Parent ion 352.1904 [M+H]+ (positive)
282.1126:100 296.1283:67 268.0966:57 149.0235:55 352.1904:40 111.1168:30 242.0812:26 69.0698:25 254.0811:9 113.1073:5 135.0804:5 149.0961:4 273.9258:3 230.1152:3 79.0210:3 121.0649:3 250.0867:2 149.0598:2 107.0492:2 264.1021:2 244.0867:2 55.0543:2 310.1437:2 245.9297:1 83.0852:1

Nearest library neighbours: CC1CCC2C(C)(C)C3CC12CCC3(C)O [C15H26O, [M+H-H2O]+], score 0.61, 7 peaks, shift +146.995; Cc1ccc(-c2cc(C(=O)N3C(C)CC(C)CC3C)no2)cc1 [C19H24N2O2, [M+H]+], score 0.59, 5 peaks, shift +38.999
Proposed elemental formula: C22H25NO3
Fragment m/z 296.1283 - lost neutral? C4H8
Compound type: Benzenoids > Tetralins
Q: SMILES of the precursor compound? CC1(C)CCC(C)(C)c2cc(NC(=O)c3ccc(C(=O)O)cc3)ccc21
Common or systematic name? Tamibarotene
Instrument: Orbitrap ID-X
CE: 30% (normalized)
